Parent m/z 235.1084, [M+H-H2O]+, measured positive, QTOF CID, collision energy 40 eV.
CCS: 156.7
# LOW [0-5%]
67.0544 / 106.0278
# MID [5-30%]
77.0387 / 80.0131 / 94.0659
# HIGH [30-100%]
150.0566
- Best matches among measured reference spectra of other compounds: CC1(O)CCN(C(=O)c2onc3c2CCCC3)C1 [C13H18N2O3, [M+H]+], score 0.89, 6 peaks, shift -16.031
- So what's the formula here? C12H16N2O4
- Interpreted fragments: 150.0566 C8H8NO2+, 94.0659 C6H8N+, 80.0131 C4H2NO+
- Which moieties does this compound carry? carboxylic acid; amide
- Tentative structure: O=C(O)CCCNC(=O)c1noc2c1CCCC2
